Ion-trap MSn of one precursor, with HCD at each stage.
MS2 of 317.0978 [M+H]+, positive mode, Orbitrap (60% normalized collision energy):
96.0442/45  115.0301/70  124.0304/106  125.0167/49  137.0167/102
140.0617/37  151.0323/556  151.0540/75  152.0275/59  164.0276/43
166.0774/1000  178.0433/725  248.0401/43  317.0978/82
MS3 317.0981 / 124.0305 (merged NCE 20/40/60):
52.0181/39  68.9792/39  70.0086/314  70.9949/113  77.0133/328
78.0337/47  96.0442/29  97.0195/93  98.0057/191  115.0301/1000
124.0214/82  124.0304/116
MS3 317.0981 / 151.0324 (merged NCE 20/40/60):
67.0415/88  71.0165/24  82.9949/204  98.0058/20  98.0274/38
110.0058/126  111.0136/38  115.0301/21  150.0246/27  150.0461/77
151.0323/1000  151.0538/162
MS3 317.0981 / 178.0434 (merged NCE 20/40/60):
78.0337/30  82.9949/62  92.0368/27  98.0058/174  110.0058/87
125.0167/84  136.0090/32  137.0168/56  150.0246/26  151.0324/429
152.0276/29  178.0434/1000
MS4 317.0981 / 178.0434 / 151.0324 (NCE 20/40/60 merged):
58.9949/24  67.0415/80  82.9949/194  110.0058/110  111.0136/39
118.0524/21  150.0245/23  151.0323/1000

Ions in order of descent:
C14H14FN6S+, minus C9H11N3S gives C5H3FN3+
C14H14FN6S+, minus C6H6FN3 gives C8H8N3S+, minus CHN gives C7H7N2S+
formula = C14H13FN6S
smiles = Fc1cnc(N2CCN(c3nc4cnccc4s3)CC2)nc1
